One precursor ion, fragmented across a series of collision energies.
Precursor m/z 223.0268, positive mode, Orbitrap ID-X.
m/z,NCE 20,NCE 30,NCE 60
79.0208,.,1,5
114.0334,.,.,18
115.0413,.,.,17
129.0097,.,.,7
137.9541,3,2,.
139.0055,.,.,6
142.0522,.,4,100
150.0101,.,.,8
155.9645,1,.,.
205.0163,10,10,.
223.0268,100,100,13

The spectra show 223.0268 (C10H8ClN2O2+) as the strongest signal at low energy, with 142.0522 (C9H6N2+) taking its place at high energy.
What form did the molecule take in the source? [M+H]+. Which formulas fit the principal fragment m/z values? 205.0163 C10H6ClN2O+, 142.0522 C9H6N2+. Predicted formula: C10H7ClN2O2. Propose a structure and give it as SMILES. O=C(O)c1ccn(-c2cccc(Cl)c2)n1.
